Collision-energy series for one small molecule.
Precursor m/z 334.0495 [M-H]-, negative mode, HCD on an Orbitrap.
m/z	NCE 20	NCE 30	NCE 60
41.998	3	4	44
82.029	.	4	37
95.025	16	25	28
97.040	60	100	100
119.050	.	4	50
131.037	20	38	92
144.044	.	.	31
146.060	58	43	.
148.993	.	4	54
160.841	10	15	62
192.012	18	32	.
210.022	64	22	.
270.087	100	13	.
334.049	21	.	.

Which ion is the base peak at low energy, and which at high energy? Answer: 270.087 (C14H12N3O3-) and 97.040 (C4H5N2O-), respectively.
{"fragments": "270.087 C14H12N3O3-, 210.022 C9H8NO3S-, 192.012 C9H6NO2S-, 148.993 C7H3NOS-, 146.060 C9H8NO-, 131.037 C8H5NO-, 119.050 C8H7O-, 97.040 C4H5N2O-", "formula": "C14H13N3O5S", "class": "Benzothiazines", "smiles": "c1(NC(=O)C2=C(O)c3ccccc3S(=O)(=O)N2C)cc(C)on1", "name": "isoxicam"}
